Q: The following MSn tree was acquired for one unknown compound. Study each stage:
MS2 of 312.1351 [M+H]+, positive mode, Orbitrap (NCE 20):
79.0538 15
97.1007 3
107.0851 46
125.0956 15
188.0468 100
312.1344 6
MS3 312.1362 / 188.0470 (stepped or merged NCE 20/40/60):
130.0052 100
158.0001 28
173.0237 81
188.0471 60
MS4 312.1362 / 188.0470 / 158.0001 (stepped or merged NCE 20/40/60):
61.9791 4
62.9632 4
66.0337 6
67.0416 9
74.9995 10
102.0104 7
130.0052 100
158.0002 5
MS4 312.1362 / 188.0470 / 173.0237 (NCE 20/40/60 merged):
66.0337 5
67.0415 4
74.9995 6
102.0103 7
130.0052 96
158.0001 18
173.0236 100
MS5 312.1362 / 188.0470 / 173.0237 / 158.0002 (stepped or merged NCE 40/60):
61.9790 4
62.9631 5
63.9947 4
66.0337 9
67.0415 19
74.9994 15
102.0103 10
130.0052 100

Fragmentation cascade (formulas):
C16H23ClNO3+, minus C8H12O gives C8H11ClNO2+, minus C2H6 gives C6H5ClNO2+
C16H23ClNO3+, minus C8H12O gives C8H11ClNO2+, minus CH3 gives C7H8ClNO2+, minus CH3 gives C6H5ClNO2+
Question: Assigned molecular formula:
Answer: C16H22ClNO3
Question: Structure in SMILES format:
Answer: COc1cc(Cl)c(OC)cc1NC(=O)CCC1CCCC1
